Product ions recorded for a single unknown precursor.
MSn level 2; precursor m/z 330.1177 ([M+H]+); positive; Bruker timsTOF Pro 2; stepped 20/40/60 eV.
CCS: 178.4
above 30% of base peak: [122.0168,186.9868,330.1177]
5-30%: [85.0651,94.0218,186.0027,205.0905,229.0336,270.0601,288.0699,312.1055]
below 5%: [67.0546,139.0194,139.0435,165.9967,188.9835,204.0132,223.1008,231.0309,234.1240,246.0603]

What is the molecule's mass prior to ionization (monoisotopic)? 329.1097
Which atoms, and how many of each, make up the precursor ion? C15H21FNO4S+
Which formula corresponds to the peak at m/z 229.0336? C10H10FO3S+
List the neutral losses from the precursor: C3H6 (propene) to 288.0699
Anyone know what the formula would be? C15H20FNO4S
Sum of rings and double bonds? 6
Functional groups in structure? amide, benzene ring, aryl fluoride
Translate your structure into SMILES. CC(C)S(=O)(=O)c1ccc(F)c(C(=O)NC2CCCOC2)c1
What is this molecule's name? 2-fluoro-N-(oxan-3-yl)-5-(propane-2-sulfonyl)benzamide
